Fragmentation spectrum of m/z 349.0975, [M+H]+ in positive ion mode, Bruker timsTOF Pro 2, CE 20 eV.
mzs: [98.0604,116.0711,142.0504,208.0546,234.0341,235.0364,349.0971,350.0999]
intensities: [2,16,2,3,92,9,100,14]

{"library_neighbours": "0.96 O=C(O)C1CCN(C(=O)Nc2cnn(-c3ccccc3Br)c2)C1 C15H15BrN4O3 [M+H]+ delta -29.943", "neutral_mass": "348.0892", "formula": "C15H16N4O4S", "precursor_ion": "C15H17N4O4S+", "fragments": "234.0341 C10H8N3O2S+, 116.0711 C5H10NO2+", "groups": "carboxylic acid; methoxy; urea; benzene ring; pyrrolidine", "smiles": "COc1ccccc1-c1nnc(NC(=O)N2CCC(C(=O)O)C2)s1", "name": "1-{[5-(2-methoxyphenyl)-1,3,4-thiadiazol-2-yl]carbamoyl}pyrrolidine-3-carboxylic acid"}
